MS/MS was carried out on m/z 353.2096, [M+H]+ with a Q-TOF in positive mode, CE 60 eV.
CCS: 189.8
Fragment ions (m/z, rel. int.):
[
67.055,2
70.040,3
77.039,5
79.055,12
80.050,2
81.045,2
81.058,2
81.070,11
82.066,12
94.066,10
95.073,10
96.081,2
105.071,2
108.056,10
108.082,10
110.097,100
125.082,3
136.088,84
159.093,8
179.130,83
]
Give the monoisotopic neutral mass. 352.2012
Composition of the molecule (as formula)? C19H24N6O
Which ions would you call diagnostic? 77.039 = phenyl
Which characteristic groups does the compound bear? tertiary amine, benzene ring, piperidine
2D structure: CCc1ccc(-c2noc(CN3CCCC(Cn4cncn4)C3)n2)cc1
